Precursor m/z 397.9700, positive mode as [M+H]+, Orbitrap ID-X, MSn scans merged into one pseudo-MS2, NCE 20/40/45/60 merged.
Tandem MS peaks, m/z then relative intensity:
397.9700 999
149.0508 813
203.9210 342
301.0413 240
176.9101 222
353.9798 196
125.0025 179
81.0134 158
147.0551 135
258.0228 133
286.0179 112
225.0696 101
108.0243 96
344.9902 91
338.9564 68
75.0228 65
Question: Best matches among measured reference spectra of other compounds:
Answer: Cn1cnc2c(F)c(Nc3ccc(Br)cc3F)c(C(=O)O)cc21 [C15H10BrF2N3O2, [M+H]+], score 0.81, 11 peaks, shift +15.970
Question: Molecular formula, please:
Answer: C15H10BrClFN3O2
Question: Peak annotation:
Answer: 353.9798 C14H11BrClFN3+, 301.0413 C15H9ClFN3O+, 203.9210 C6H4BrClN+, 149.0508 C8H6FN2+, 147.0551 C8H7N2O+
Question: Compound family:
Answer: Benzoic acids and derivatives
Question: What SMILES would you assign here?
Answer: Cn1cnc2c(F)c(Nc3ccc(Br)cc3Cl)c(C(=O)O)cc21
